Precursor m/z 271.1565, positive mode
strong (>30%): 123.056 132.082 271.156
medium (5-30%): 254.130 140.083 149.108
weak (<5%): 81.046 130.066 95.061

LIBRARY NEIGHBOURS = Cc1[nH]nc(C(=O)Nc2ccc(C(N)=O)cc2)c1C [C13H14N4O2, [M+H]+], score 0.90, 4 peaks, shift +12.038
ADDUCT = [M+H]+
FORMULA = C15H18N4O
SMILES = C(=O)(CCc1ncc[nH]1)N1Cc2ccccc2C(N)C1
INSTRUMENT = Bruker timsTOF Pro 2
COLLISION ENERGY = 20 eV
